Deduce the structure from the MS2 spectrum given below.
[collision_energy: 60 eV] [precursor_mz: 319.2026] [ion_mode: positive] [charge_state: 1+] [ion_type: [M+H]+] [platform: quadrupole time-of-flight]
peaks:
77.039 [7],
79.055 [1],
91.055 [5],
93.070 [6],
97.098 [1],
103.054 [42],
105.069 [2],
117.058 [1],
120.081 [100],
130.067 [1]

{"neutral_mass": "318.1943", "precursor_ion": "C18H27N2O3+", "fragments": "120.081 C8H10N+; 103.054 C8H7+; 77.039 C6H5+", "diagnostic_ions": "120.081 = phenylalanine immonium, 91.055 = benzyl/tropylium, 77.039 = phenyl", "formula": "C18H26N2O3", "rdbe": "7", "groups": "amide; benzene ring", "smiles": "CC1CCCC(OCC(=O)NC(Cc2ccccc2)C(N)=O)C1", "name": "2-{2-[(3-methylcyclohexyl)oxy]acetamido}-3-phenylpropanamide"}
